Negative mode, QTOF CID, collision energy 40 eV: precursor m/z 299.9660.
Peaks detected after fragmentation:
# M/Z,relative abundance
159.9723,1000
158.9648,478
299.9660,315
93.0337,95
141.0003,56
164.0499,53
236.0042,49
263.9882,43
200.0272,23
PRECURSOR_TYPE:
[M-H]-
Neutral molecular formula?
C12H9Cl2NO2S
Output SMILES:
O=S(=O)(Nc1cccc(Cl)c1Cl)c1ccccc1
